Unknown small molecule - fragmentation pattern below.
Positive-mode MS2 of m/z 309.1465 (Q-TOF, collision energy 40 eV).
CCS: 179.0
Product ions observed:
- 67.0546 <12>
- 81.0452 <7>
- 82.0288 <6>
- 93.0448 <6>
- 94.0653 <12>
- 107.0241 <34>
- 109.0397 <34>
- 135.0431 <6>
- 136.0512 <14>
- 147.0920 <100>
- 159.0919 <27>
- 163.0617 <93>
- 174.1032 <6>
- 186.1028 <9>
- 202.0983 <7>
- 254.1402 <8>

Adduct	[M+H]+
Formula	C16H16N6O
Smiles	C1(c2cnc(C3CN(c4ncnc5onc(C)c45)C3)nc2)CC1
Name	5-cyclopropyl-2-(1-{3-methyl-[1,2]oxazolo[5,4-d]pyrimidin-4-yl}azetidin-3-yl)pyrimidine
